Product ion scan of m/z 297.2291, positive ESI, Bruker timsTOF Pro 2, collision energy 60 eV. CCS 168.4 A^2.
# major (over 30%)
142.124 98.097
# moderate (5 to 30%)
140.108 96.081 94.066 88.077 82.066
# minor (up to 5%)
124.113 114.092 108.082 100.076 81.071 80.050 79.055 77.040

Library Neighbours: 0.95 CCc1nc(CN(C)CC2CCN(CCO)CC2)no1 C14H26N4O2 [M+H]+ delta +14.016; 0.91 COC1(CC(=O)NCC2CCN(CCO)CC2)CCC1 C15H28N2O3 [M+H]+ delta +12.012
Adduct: [M+H]+
Neutral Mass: 296.2212
Formula: C15H28N4O2
Fragments: 142.124 C8H16NO+, 140.108 C8H14NO+, 98.097 C6H12N+, 94.066 C6H8N+, 82.066 C5H8N+
Smiles: CC(C)c1nc(CN(C)CC2CCN(CCO)CC2)no1
Name: 2-(4-{[methyl({[5-(propan-2-yl)-1,2,4-oxadiazol-3-yl]methyl})amino]methyl}piperidin-1-yl)ethan-1-ol
